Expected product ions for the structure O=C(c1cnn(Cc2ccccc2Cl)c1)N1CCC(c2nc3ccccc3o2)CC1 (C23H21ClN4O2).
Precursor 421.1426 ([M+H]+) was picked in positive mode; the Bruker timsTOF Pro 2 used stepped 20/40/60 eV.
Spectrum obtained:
125.0157 100, 219.0323 71, 229.0976 9, 421.1430 22
